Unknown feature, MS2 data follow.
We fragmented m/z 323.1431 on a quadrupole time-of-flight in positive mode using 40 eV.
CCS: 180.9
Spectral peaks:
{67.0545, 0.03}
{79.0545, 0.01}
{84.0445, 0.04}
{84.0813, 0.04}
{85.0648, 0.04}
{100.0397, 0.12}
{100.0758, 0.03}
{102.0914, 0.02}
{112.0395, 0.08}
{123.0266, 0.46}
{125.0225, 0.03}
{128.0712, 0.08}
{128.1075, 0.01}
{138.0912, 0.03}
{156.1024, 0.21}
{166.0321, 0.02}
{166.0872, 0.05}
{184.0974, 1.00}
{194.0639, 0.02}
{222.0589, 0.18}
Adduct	[M+H]+
Formula	C16H22N2O3S
Smiles	O=C(CCC(=O)N1CCC(CO)C1)N1CCc2sccc2C1
